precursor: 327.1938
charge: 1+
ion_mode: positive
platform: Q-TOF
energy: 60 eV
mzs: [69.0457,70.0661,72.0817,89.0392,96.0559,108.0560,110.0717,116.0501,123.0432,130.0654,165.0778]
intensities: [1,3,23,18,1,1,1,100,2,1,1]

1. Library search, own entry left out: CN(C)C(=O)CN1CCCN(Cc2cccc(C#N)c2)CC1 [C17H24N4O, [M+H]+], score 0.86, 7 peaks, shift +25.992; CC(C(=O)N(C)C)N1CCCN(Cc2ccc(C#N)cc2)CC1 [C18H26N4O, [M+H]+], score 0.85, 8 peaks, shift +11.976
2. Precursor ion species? [M+H]+
3. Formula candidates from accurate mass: C14H31FN2OS2 (+1.0 ppm), C17H22N6O (+3.1 ppm), C12H22F4N6 (+7.1 ppm), C15H32Cl2N2O (-8.1 ppm); 32 CHNOPSFCl formulas within 10 ppm
4. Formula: C17H22N6O
5. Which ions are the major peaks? 116.0501 C8H6N+, 89.0392 C7H5+, 72.0817 C4H10N+, 70.0661 C4H8N+
6. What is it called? 1-[(4-cyanophenyl)methyl]-1-[2-(dimethylamino)ethyl]-3-(1-methyl-1H-pyrazol-4-yl)urea
7. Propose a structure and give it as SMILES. CN(C)CCN(Cc1ccc(C#N)cc1)C(=O)Nc1cnn(C)c1
